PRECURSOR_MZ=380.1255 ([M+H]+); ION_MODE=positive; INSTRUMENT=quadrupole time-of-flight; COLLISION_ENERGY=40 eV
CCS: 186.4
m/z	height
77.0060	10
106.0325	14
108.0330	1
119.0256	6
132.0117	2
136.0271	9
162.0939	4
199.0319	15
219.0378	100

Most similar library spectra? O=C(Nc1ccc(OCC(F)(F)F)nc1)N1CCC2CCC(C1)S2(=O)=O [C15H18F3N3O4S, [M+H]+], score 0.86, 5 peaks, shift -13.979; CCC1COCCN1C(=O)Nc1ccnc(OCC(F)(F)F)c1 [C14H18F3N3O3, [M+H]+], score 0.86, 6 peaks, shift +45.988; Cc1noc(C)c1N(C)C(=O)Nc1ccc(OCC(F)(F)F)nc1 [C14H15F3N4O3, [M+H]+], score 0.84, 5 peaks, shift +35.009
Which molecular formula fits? C15H20F3N3O3S
Structure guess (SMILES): CC1(C)CCN(C(=O)Nc2ccc(OCC(F)(F)F)nc2)CCS1=O
